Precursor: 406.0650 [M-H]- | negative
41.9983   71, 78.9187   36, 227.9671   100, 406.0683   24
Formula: C19H22BrNO4
Smiles: COc1ccc(Br)c(C(=O)NCC(OCCO)c2ccc(C)cc2)c1
Instrument: Orbitrap ID-X
Collision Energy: NCE 20
